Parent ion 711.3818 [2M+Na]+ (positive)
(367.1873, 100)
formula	C17H24N6O2
instrument	Bruker timsTOF Pro 2
collision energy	20/40/60 eV combined
ccs	252.5
